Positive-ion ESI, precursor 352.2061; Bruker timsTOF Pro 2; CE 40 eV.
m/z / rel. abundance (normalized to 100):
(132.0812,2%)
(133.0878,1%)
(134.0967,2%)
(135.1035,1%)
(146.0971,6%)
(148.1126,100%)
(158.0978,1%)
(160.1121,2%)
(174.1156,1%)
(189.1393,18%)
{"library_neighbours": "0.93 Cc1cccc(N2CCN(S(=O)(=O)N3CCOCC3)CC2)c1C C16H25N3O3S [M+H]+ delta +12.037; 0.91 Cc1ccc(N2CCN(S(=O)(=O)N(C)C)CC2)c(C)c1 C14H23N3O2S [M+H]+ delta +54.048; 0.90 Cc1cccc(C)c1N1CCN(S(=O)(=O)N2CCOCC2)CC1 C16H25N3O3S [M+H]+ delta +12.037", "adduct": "[M+H]+", "candidate_formulas": "C13H24F3N7O (-1.8 ppm), C18H29N3O2S (+2.2 ppm), C20H30ClNO2 (+6.6 ppm), C18H26FN3O3 (+8.6 ppm), C16H28F3N3S (+9.2 ppm); 32 CHNOPSFCl formulas within 10 ppm", "formula": "C18H29N3O2S", "precursor_ion": "C18H30N3O2S+", "smiles": "C1CN(S(=O)(=O)N2CCC(C)CC2)CCN1c1ccc(C)cc1C"}
